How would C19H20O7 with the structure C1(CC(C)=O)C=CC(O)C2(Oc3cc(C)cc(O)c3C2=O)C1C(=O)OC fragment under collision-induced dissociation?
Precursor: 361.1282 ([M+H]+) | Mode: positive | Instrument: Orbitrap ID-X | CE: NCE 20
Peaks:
m/z = 151.039, 219.065, 241.086, 253.049, 265.086, 283.097, 285.076
Int. = 16, 60, 14, 9, 8, 100, 11
